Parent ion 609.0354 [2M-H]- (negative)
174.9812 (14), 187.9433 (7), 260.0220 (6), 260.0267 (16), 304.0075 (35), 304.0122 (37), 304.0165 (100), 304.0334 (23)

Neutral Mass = 305.0222
Formula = C12H13Cl2NO4
Smiles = COc1c(Cl)cc(C(=O)NC(C)(C)C(=O)O)cc1Cl
Name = 2-[(3,5-dichloro-4-methoxyphenyl)formamido]-2-methylpropanoic acid
Instrument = Bruker timsTOF Pro 2
Collision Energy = 40 eV
Ccs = 233.7
